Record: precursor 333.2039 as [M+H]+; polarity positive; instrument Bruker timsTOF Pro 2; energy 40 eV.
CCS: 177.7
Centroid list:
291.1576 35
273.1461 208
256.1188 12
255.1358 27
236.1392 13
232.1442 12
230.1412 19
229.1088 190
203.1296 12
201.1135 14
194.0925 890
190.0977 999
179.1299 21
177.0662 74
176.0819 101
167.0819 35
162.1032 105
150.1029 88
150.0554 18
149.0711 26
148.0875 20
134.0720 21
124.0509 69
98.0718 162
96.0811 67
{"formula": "C16H24N6O2", "smiles": "CC(C)Oc1cc(N2CCCC(O)(Cc3nncn3C)C2)ncn1"}
